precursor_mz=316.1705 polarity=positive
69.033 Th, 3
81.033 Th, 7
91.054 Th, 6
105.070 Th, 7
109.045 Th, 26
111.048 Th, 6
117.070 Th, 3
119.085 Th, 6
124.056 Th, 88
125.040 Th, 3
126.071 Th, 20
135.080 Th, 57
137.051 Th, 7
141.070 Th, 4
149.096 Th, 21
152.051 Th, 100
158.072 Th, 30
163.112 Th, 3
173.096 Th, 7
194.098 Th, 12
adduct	[M+H]+
neutral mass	315.1635
formula	C19H22FNO2
fragments	152.051 C8H7FNO+; 135.080 C9H11O+; 124.056 C7H7FN+
groups	amide, methoxy, benzene ring, aryl fluoride
smiles	COc1ccc(CCCC(=O)Nc2cccc(F)c2C)c(C)c1
instrument	Orbitrap ID-X
collision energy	60% (normalized)
